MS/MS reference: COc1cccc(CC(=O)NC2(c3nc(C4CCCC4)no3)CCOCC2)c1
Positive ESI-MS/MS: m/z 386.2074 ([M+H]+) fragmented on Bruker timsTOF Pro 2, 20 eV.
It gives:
- big peaks [>30%]: 100.0764 [C5H10NO+],221.1291 [C12H17N2O2+],238.1554 [C12H20N3O2+],386.2076 [C21H28N3O4+]
- mid-size peaks [5-30%]: 111.0923 [C6H11N2+],121.0656 [C8H9O+],166.0873 [C9H12NO2+],248.1288 [C14H18NO3+]
- small peaks [<5%]: 149.0603 [C9H9O2+],163.0873 [C9H11N2O+],230.1178 [C14H16NO2+]
Collision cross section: 193.9
